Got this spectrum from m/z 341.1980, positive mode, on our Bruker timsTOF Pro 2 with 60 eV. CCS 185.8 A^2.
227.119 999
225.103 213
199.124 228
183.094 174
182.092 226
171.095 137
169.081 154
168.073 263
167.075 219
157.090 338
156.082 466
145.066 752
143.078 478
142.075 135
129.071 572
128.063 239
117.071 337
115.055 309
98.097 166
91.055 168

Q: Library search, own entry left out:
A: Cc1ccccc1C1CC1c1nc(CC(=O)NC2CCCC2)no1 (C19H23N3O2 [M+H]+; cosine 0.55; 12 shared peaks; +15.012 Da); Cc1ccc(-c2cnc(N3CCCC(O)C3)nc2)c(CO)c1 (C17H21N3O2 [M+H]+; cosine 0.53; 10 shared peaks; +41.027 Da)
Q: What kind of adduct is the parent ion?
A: [M+H]+
Q: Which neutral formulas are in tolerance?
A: C13H30Cl2N6 (-0.5 ppm), C19H24N4O2 (+2.3 ppm), C13H26F2N4O4 (-4.4 ppm); 37 CHNOPSFCl formulas within 10 ppm
Q: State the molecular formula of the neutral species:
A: C19H24N4O2
Q: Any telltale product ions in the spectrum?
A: 91.055 = benzyl/tropylium
Q: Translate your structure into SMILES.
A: C12=C(C(=O)N(CCN3CCCC3)C1)C(c1ccc(C)cc1)NC(=O)N2
